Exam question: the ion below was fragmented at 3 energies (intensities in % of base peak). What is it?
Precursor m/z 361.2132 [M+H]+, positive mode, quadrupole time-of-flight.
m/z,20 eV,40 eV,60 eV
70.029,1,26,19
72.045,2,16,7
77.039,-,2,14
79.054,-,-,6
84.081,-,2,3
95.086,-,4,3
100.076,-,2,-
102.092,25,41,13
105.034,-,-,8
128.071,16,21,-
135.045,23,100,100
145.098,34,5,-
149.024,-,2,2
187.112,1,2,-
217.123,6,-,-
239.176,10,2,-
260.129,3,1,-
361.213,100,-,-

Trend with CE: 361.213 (C20H29N2O4+) dominant early, 135.045 (C8H7O2+) dominant late.
FORMULA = C20H28N2O4
SMILES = CC1COCCN1C(=O)NCC1(c2ccc3c(c2)OCO3)CCCCC1
